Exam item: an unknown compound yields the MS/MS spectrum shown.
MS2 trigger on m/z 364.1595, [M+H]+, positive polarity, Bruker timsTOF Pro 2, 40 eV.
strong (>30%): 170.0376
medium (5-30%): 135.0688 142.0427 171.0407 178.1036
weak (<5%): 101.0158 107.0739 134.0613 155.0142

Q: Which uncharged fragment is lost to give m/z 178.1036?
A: C8H11ClN2O
Q: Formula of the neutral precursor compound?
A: C19H23ClFN3O
Q: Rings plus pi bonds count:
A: 9
Q: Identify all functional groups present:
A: methoxy; secondary amine; aniline nitrogen; benzene ring; pyridine; piperidine; aryl fluoride
Q: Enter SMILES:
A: COc1ncc(C(C)NC2CCN(c3cccc(F)c3)CC2)cc1Cl
Q: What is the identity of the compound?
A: N-[1-(5-chloro-6-methoxypyridin-3-yl)ethyl]-1-(3-fluorophenyl)piperidin-4-amine
